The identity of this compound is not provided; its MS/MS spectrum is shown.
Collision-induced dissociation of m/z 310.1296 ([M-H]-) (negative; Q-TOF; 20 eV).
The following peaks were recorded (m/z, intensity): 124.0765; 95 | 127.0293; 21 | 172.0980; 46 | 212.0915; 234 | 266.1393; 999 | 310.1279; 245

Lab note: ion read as [M-H]-, so M = 310.1296 + 1.0073 = 311.1369 Da.
formula_candidates=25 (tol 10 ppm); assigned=C15H21NO6; error=0.0 ppm; rdbe=6
How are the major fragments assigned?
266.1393 C14H20NO4-, loss of carbon dioxide (CO2)
212.0915 C10H14NO4-, loss of C5H6O2
172.0980 C8H14NO3-, loss of C7H6O3
124.0765 C7H10NO-, loss of C8H10O5
The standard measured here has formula C15H21NO6 and structure c1(C(=O)O)cc(CN(C)C(=O)COCC2CCCO2)oc1C.
